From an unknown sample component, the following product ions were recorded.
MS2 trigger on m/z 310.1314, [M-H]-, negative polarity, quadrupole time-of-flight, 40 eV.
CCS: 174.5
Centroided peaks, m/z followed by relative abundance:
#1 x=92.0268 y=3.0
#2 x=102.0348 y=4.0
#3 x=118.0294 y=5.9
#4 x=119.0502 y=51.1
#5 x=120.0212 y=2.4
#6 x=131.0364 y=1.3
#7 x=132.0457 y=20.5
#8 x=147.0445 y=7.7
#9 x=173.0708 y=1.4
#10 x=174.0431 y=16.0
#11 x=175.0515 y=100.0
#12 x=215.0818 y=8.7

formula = C16H17N5O2
smiles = C1Cc2nnc(C)n2CC1NC(=O)Cc1noc2ccccc12
